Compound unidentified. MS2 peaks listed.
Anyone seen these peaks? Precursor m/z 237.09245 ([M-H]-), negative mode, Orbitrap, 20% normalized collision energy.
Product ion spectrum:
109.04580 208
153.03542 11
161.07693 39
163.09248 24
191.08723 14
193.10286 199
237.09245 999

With [M-H]- as the ion type, we get M = 237.09245 + 1.0073 = 238.0997.
Candidates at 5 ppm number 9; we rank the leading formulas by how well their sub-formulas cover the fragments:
C13H15FO3 -3.3 ppm, 100%
C7H16FN4O2P +1.0 ppm, 57%
C6H12F2N6O2 +3.1 ppm, 57%
C11H17F3S -2.4 ppm, 42%
Top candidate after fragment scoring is C13H15FO3 at -3.3 ppm with RDBE 6.
Diagnostic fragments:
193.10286 C12H14FO-, loss of carbon dioxide (CO2)
161.07693 C11H10F-, loss of C2H4O3
109.04580 C7H6F-, loss of C6H8O3
Solution: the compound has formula C13H15FO3 and SMILES O=C(O)C1(Cc2ccc(F)cc2)CCCCO1.
